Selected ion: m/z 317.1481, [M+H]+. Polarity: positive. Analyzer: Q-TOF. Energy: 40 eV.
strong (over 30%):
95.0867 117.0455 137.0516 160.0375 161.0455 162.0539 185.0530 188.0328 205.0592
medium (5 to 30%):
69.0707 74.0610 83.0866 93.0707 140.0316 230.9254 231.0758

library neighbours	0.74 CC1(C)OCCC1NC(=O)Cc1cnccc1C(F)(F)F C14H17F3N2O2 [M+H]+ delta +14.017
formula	C15H19F3N2O2
groups	amide; pyridine; trifluoromethyl
smiles	CC1(C)CC(NC(=O)Cc2cnccc2C(F)(F)F)CCO1
